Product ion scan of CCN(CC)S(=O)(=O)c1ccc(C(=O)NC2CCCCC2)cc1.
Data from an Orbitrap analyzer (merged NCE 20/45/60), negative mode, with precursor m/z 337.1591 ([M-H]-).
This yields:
strong (>30%): 136.0430 [C4H10NO2S-] 139.9931 [C6H4O2S-] 184.0428 [C8H10NO2S-] 337.1591
medium (5-30%): 63.9619 [O2S-] 64.9697 [HO2S-] 141.0007 [C6H5O2S-]
